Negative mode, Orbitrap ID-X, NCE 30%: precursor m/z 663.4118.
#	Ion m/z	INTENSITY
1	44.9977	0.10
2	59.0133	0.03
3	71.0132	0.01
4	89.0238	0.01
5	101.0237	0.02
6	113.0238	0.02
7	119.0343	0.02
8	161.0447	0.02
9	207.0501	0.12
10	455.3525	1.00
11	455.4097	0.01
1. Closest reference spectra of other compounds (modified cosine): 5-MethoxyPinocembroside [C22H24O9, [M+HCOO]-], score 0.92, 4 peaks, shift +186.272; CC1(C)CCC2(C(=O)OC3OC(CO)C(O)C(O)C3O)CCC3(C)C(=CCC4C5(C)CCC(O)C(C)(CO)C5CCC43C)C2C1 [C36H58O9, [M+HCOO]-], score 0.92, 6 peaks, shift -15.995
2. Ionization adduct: [M+HCOO]-
3. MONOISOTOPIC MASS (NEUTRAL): 618.4132
4. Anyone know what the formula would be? C36H58O8
5. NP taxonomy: Terpenoids / Triterpenoids / Oleanane triterpenoids
6. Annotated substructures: ester; alcohol; glycoside
7. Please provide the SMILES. CC1(C)CCC2(C(=O)OC3OC(CO)C(O)C(O)C3O)CCC3(C)C(=CCC4C5(C)CCC(O)C(C)(C)C5CCC43C)C2C1
8. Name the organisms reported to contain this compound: Panax japonicus, Hemsleya macrosperma and 7 more
